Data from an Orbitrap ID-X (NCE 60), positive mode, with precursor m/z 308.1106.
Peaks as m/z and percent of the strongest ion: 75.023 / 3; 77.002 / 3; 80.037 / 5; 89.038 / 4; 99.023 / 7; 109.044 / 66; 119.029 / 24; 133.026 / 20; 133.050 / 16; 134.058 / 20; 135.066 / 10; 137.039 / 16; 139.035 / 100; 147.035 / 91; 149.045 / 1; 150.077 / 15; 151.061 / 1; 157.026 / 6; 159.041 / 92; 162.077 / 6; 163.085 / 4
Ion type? [M+H]+
Neutral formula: C14H12F3N5
Tentative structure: Cn1ncc2c(NCCc3ccc(F)c(F)c3F)ncnc21
